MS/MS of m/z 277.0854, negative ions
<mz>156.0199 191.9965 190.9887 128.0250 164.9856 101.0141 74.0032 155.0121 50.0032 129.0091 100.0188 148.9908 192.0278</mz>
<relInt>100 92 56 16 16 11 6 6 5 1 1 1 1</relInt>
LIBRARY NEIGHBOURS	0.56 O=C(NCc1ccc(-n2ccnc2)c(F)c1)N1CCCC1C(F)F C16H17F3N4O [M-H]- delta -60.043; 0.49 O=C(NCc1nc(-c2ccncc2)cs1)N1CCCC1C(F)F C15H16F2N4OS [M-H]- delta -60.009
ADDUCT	[M-H]-
CANDIDATE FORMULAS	C13H15ClN4O (-2.7 ppm), C16H13F3O (+3.0 ppm), C10H18N2O5S (-3.5 ppm), C5H17Cl2FN8 (-3.8 ppm), C8H12F2N6O3 (-4.4 ppm); 17 CHNOPSFCl formulas within 5 ppm
FORMULA	C13H15ClN4O
SMILES	CN(CC1CC1)C(=O)Nc1ccc(Cl)c2cn[nH]c12
INSTRUMENT	Orbitrap ID-X
COLLISION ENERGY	NCE 60
